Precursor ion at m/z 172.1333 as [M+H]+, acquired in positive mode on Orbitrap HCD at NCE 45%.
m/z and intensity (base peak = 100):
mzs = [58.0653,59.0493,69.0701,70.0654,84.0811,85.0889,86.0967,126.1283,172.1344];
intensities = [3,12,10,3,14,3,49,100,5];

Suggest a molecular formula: C9H17NO2
Structural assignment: CC(C)(C(=O)O)N1CCCCC1
